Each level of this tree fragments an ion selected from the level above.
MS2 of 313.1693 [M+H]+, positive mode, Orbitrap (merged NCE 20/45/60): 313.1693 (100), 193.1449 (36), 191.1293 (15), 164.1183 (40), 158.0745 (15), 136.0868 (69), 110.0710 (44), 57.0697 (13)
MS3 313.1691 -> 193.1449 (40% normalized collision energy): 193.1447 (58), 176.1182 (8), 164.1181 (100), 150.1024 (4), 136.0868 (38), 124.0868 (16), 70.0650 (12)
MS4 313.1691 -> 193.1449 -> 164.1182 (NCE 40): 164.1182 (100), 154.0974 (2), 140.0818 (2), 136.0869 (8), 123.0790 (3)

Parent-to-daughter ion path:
C14H25N4O2S+ -(C4H8O2S)-> C10H17N4+ -(CH3N)-> C9H14N3+
1. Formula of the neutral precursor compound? C14H24N4O2S
2. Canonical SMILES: CC(C)CS(=O)(=O)N1CCCC(c2nnc3n2CCC3)C1
